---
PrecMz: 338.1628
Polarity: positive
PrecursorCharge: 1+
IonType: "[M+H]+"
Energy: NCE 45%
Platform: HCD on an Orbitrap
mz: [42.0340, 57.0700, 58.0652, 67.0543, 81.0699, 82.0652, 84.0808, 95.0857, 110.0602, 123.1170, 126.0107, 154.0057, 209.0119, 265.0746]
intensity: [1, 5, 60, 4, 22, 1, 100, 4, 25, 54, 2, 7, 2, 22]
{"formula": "C17H24ClN3O2", "smiles": "CC1(C)CC(NC(=O)C(=O)Nc2ccc(Cl)cc2)CC(C)(C)N1"}
